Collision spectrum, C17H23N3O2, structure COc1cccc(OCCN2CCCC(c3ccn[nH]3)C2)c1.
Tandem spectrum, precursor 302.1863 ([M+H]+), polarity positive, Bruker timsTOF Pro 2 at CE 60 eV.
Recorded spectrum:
No.,peak_mz,norm. int.,assignment
1,77.039,11.7,C6H5+
2,80.050,20.6,C5H6N+
3,81.045,100.0,C4H5N2+
4,91.055,11.5,C7H7+
5,93.058,16.7,C6H7N+
6,94.065,18.0,C6H8N+
7,95.061,26.1,C5H7N2+
8,96.081,50.4,C6H10N+
9,107.061,34.8,C6H7N2+
10,119.061,53.0,C7H7N2+
11,133.077,14.8,C8H9N2+
12,135.092,21.6,C8H11N2+
